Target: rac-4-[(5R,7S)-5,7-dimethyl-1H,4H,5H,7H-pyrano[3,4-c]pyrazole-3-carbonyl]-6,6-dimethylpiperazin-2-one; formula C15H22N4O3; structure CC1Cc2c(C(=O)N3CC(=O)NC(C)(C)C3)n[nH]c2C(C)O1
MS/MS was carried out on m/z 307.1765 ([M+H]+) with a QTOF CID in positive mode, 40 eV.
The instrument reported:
67.0178	4
77.0379	2
84.0812	5
98.0602	11
133.0880	4
135.0556	83
161.0720	4
168.0575	3
178.0999	2
179.0821	100
